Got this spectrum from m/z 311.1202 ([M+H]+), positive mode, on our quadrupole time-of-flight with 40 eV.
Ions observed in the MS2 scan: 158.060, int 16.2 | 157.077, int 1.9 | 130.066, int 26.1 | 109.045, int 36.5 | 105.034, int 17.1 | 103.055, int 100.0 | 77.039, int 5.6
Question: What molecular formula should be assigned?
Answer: C18H15FN2O2
Question: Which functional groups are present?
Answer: amide; benzene ring; aryl fluoride
Question: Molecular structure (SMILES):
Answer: c1(F)ccccc1CC(=O)NCc1coc(-c2ccccc2)n1
